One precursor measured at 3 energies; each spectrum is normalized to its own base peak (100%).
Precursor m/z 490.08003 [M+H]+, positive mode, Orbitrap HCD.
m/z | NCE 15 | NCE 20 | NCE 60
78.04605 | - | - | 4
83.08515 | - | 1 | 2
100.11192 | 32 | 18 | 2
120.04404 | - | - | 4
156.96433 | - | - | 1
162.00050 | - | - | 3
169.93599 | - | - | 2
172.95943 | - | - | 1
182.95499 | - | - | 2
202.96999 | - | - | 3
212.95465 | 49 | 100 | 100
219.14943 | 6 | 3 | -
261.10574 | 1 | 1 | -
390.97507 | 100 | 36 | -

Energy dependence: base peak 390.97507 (C16H12BrN2O3S+) at low CE -> 212.95465 (C8H6BrO2+) at high CE.
formula	C22H24BrN3O3S
smiles	COc1ccc(C(=O)NC(=S)Nc2ccccc2C(=O)NC2CCCCC2)cc1Br
